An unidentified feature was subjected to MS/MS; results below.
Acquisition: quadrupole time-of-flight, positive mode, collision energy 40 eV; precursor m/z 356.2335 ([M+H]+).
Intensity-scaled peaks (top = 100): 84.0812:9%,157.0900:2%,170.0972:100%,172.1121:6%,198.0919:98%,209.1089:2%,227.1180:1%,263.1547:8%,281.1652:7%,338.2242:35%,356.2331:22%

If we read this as [M+H]+, the neutral should be 356.2335 - 1.0073 = 355.2262 Da.
Candidates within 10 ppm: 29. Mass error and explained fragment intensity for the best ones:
C13H31ClFN7O -0.1 ppm, 56%
C12H31FN7O2P +0.4 ppm, 97%
C21H29N3O2 +0.7 ppm, 96%
C11H27F2N9O2 +1.8 ppm, 59%
C17H25N9 +8.3 ppm, 46%
Parsimony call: C21H29N3O2 (+0.7 ppm, RDBE 9) beats C12H31FN7O2P, which covers the fragments equally but needs more heteroatom kinds.
Annotated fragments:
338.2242 C21H28N3O+, loss of water (H2O)
281.1652 C18H21N2O+, loss of C3H9NO
263.1547 C18H19N2+, loss of C3H11NO2
198.0919 C13H12NO+, loss of C8H18N2O
172.1121 C12H14N+, loss of C9H16N2O2
170.0972 C12H12N+, loss of C9H18N2O2
84.0812 C5H10N+, loss of C16H20N2O2; tetrahydropyridinium (piperidine type)
Spectrum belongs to 1-[4-(3-aminopropoxy)piperidin-1-yl]-2-(2,4-dimethylquinolin-3-yl)ethan-1-one (C21H29N3O2); structure given as Cc1nc2ccccc2c(C)c1CC(=O)N1CCC(OCCCN)CC1.
